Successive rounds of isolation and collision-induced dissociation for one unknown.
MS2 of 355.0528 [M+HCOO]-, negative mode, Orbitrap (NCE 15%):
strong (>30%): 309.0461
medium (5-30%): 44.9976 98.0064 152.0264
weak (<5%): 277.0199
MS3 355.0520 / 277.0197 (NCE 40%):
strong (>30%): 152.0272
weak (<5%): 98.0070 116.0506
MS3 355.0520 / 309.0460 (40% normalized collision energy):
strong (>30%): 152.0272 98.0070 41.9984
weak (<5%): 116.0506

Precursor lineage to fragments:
C15H16ClN2O4S-, minus C2H6O3 gives C13H10ClN2OS-
C15H16ClN2O4S-, minus CH2O2 gives C14H14ClN2O2S-
Provide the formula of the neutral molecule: C14H15ClN2O2S. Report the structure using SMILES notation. C(=O)(NCC(OC)c1ccccc1Cl)Nc1cccs1.
